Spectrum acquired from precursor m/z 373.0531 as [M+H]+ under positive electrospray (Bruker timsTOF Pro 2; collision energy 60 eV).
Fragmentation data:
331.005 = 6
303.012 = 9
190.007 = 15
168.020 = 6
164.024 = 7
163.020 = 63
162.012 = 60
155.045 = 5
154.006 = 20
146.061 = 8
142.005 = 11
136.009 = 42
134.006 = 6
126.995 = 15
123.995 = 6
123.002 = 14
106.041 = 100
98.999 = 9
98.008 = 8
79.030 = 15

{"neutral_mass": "372.0448", "formula": "C17H13ClN4O2S", "rdbe": "13", "smiles": "c1ccnc(-c2ncc(C(=O)N3CC(C)Oc4c(Cl)cccc43)s2)n1"}
